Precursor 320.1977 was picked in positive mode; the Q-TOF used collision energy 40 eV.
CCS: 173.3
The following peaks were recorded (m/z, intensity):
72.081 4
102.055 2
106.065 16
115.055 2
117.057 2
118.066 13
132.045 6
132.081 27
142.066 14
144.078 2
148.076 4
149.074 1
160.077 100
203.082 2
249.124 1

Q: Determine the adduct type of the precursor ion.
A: [M+H]+
Q: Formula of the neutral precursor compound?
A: C17H25N3O3
Q: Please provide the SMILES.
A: CCOC(=O)NCCC(=O)Nc1ccccc1CN1CCCC1
